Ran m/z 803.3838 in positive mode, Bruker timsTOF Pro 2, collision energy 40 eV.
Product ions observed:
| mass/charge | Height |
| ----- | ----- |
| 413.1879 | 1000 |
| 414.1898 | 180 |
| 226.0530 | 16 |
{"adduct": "[2M+Na]+", "neutral_mass": "390.1977", "formula": "C21H30N2O3S", "smiles": "CCc1ccc(C2=CCN(C(=O)NC3CCC(S(C)(=O)=O)CC3)CC2)cc1"}
